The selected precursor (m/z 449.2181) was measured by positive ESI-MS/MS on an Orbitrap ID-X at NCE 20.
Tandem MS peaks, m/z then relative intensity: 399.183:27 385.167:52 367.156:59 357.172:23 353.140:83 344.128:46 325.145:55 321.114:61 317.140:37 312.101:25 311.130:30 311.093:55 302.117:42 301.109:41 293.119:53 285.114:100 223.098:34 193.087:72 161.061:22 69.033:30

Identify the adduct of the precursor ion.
[M+H]+
What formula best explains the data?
C24H32O8
From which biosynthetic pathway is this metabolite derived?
Shikimates and Phenylpropanoids > Lignans
Chemical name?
Asatone
Elucidated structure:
C1(CC=C)=CC2(OC)C(=O)C(OC)(OC)C1C1C(OC)(OC)C(=O)C(OC)=CC12CC=C
